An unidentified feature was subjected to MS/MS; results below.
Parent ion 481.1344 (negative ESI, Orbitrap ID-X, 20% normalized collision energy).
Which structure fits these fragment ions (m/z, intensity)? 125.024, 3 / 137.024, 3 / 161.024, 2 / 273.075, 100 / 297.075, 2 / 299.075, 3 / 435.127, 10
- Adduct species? [M+HCOO]-
- Elemental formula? C21H24O10
- Give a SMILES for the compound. OCC1OC(Oc2cc(O)c3c(c2)OC(c2ccc(O)cc2)C(O)C3)C(O)C(O)C1O
